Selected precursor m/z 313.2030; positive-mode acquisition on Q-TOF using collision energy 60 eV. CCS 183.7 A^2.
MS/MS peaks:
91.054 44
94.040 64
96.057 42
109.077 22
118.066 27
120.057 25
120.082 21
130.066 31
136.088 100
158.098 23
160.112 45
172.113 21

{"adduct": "[M+H]+", "formula": "C18H24N4O", "groups": "lactam, aniline nitrogen, benzene ring, pyrazole", "smiles": "CCCn1cc(NC2CCCN(c3ccc(C)cc3)C2=O)cn1"}
